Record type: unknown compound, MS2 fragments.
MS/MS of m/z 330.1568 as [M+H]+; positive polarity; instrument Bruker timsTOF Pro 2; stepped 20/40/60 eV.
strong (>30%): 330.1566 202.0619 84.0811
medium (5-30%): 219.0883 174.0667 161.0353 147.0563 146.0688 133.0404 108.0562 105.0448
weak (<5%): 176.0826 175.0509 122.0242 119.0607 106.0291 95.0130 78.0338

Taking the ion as [M+H]+, the neutral mass is 330.1568 - 1.0073 = 329.1495 Da.
Mass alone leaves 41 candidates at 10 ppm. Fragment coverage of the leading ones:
C13H20FN5O4 -1.2 ppm, 91%
C16H19N5O3 +2.2 ppm, 100%
C11H17F2N9O -8.8 ppm, 95%
C14H18F3N5O +9.7 ppm, 95%
m/z 161.0353 fits C16H19N5O3 (as C8H5N2O2+) and rules out C11H17F2N9O.
C16H19N5O3 (+2.2 ppm, RDBE 10) gives the best fit to the product ions.
What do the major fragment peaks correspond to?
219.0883 C10H11N4O2+, loss of C6H9NO
202.0619 C10H8N3O2+, loss of C6H12N2O
175.0509 C9H7N2O2+, loss of C7H13N3O
174.0667 C9H8N3O+, loss of C7H12N2O2
161.0353 C8H5N2O2+, loss of C8H15N3O
147.0563 C8H7N2O+, loss of C8H13N3O2
133.0404 C7H5N2O+, loss of C9H15N3O2
105.0448 C6H5N2+, loss of C10H15N3O3
84.0811 C5H10N+, loss of C11H10N4O3
Portions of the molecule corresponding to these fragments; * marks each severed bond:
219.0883 *NC(=O)c1ccc(=O)n(-c2cnn(C)c2)c1
202.0619 *C(=O)c1ccc(=O)n(-c2cnn(C)c2)c1
174.0667 *c1ccc(=O)n(-c2cnn(C)c2)c1
It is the C16H19N5O3 compound drawn as c1c(-n2cc(C(=O)NC3CCCCNC3=O)ccc2=O)cnn1C.
